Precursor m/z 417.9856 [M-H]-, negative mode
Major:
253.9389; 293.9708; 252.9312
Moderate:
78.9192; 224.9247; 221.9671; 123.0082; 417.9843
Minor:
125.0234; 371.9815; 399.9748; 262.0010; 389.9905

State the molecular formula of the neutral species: C17H14BrN3O3S
Main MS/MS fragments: 293.9708 C11H9BrN3S-, 253.9389 C8H5BrN3S-, 221.9671 C8H5BrN3-, 123.0082 C6H3O3-, 78.9192 Br-
Any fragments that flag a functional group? 78.9192 = bromide
Total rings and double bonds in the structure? 12
SMILES: C=CCn1c(SCc2cc(=O)c(O)co2)nnc1-c1ccc(Br)cc1
MS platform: Bruker timsTOF Pro 2
Energy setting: stepped 20/40/60 eV
CCS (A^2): 188.8
